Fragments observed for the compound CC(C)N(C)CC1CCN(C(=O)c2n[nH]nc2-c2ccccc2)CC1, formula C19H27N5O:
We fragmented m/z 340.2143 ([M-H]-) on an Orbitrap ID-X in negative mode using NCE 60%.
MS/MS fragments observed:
x = [117.045, 89.039, 115.042, 213.077, 157.064, 65.998, 41.998, 340.213, 253.109, 116.050, 170.072, 41.003];
int = [1.000, 0.760, 0.282, 0.205, 0.157, 0.129, 0.129, 0.124, 0.100, 0.092, 0.080, 0.080];
assignment = ["", "", "", "C11H9N4O-", "", "", "CNO-", "C19H26N5O-", "C14H13N4O-", "", "", "C2HO-"]
